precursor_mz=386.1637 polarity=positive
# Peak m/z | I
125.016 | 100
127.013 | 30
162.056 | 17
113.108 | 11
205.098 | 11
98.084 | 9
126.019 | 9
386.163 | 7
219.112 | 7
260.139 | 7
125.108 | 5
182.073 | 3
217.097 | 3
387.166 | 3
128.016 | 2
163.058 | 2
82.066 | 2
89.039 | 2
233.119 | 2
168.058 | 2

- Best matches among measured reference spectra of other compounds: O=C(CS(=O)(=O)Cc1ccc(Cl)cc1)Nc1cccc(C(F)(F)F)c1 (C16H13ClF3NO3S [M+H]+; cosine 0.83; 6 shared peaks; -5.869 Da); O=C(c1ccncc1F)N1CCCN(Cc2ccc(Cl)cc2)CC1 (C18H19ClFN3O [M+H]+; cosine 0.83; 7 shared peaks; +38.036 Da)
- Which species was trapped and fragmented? [M+H]+
- Formula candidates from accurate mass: C21H24ClN3O2 (+1.9 ppm), C18H28ClN3O2S (-6.9 ppm), C9H21ClF5N9 (+9.3 ppm); 84 CHNOPSFCl formulas within 10 ppm
- State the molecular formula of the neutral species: C21H24ClN3O2
- Annotated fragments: 162.056 C9H8NO2+, 125.016 C7H6Cl+, 113.108 C6H13N2+
- Determine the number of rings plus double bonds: 11
- What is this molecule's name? 3-(2-{4-[(4-chlorophenyl)methyl]-1,4-diazepan-1-yl}ethyl)-2,3-dihydro-1,3-benzoxazol-2-one
- Deduced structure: C(CN1CCCN(Cc2ccc(Cl)cc2)CC1)n1c(=O)oc2ccccc21
- Which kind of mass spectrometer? Bruker timsTOF Pro 2
- Which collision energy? 40 eV
- CCS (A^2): 188.2
